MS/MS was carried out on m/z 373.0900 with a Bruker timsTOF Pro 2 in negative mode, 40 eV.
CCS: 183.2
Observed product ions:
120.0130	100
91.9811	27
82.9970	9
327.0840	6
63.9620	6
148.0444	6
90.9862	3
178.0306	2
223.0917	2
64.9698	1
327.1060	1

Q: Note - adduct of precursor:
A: [M+HCOO]-
Q: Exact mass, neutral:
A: 328.0915
Q: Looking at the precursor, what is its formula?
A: C15H21N2O5S2-
Q: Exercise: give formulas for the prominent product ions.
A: 120.0130 C3H6NO2S-; 91.9811 CH2NO2S-; 82.9970 C4H3S-
Q: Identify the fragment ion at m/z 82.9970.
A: C4H3S-
Q: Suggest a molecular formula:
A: C14H20N2O3S2
Q: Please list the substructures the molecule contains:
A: amide, sulfonamide, thiophene
Q: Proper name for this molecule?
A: N-[cyclopropyl(thiophen-2-yl)methyl]-3-(1,1-dioxo-1lambda6,2-thiazolidin-2-yl)propanamide
Q: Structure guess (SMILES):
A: O=C(CCN1CCCS1(=O)=O)NC(c1cccs1)C1CC1
